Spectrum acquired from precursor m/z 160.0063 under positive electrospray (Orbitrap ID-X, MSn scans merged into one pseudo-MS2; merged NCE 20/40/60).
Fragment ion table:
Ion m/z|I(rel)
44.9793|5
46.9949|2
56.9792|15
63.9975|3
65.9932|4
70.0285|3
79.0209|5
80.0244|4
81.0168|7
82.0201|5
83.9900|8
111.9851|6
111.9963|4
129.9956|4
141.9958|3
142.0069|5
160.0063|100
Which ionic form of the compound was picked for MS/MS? [M+H]+. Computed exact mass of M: 158.9990. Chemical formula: C5H5NO3S. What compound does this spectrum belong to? 2-(hydroxymethyl)thiazole-4-carboxylic acid. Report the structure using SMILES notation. O=C(O)c1csc(CO)n1.
